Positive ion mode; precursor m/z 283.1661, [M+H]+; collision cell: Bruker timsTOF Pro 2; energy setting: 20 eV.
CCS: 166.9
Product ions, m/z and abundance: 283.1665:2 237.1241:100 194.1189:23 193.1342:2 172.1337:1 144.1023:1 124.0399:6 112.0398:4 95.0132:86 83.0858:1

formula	C14H22N2O4
smiles	CCOC(=O)NC(CNC(=O)c1ccco1)CC(C)C
